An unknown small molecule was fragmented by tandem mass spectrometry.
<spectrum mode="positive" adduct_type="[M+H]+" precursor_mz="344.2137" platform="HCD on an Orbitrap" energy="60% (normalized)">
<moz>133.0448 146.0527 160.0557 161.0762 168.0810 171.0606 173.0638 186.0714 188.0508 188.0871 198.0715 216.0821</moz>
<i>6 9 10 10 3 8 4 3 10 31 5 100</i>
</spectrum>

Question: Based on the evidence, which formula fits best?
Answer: C20H26FN3O
Question: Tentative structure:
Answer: CCCN1CCN(C(=O)c2cc(-c3ccc(F)cc3)cn2CC)CC1
Question: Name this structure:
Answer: 1-[1-ETHYL-4-(4-FLUOROPHENYL)-1H-PYRROLE-2-CARBONYL]-4-PROPYLPIPERAZINE
